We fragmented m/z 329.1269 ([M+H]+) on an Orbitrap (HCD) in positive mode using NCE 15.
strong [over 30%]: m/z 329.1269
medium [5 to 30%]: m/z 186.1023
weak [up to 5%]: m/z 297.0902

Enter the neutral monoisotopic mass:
328.1203
Q: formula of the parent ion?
C16H18ClN6+
Fragmentation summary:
186.1023 C11H12N3+
What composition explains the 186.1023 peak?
C11H12N3+
Precursor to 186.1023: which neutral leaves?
C5H6ClN3
What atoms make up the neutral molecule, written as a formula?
C16H17ClN6
Note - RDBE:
11
What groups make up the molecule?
nitrile; pyridine; piperidine; pyrimidine; aryl chloride
Deduced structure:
CN(c1ncc(Cl)cn1)C1CCN(c2ccnc(C#N)c2)CC1
